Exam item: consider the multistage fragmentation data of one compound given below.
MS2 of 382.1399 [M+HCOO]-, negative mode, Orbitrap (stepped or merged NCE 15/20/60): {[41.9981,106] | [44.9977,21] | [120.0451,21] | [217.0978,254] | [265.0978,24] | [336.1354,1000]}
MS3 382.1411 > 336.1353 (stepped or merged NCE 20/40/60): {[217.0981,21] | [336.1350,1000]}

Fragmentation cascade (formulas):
C20H20N3O5- -(CH2O2)-> C19H18N3O3-
Formula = C19H19N3O3
Smiles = O=C1CCN(C(=O)c2ccc(C(=O)Nc3ccccc3)cc2)CCN1
